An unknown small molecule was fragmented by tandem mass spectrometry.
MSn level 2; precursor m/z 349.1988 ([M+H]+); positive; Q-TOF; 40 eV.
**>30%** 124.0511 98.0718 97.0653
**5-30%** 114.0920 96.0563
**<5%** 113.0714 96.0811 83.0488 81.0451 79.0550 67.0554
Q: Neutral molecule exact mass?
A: 348.1910
Q: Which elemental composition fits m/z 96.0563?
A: C4H6N3+
Q: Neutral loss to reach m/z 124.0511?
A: C11H19N3O2
Q: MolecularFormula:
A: C16H24N6O3
Q: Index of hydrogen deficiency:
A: 8
Q: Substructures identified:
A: urea, pyrazole
Q: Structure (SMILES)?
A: CC(C)c1noc(C(NC(=O)Nc2ccn(C)n2)C2CCOCC2)n1
